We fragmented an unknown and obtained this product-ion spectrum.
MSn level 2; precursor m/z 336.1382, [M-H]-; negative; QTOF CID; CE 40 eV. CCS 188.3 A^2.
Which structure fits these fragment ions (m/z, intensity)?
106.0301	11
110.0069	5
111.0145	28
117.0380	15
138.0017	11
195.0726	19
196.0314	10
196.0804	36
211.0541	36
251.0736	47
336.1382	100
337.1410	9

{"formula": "C16H23N3O3S", "smiles": "Cc1cc(NC(=O)C(C)(C)C)sc1C(=O)N1CCNC(=O)C1C"}
